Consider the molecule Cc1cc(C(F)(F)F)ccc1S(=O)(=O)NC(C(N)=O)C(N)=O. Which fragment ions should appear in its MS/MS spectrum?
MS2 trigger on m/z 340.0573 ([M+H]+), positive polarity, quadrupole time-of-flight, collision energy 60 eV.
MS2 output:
Tall, above 30% of base peak: 109.0454	159.0422 [C8H6F3+]
Medium, 5-30%: 119.0299	139.0358 [C8H5F2+]	159.0083
Short, below 5%: 77.0397	83.0300	99.0232	145.0264 [C7H4F3+]	147.0359
